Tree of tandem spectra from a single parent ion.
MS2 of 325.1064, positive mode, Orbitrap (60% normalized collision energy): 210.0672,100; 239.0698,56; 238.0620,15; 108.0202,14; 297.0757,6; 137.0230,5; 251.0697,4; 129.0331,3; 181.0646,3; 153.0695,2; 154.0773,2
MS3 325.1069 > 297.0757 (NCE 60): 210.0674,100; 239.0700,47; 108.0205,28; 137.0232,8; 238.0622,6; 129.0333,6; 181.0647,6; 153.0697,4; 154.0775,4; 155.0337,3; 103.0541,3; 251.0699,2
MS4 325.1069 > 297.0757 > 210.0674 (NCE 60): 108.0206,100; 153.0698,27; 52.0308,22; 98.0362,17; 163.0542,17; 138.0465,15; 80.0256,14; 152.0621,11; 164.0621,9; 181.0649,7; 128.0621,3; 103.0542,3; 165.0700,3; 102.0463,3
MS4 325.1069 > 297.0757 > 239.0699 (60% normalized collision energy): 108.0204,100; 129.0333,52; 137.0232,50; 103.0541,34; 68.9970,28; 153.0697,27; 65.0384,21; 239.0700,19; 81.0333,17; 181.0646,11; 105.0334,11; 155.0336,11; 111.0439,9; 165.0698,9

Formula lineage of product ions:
C19H17O5+ -(C2H4)-> C17H13O5+ -(C3H3O3)-> C14H10O2+
C19H17O5+ -(C2H4)-> C17H13O5+ -(C2H2O2)-> C15H11O3+
Which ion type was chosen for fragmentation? [M+H]+
Q: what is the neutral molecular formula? C19H16O5
Structure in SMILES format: c1c(-c2ccccc2)oc2cc(OCC(=O)OCC)ccc2c1=O
Name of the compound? Efloxate
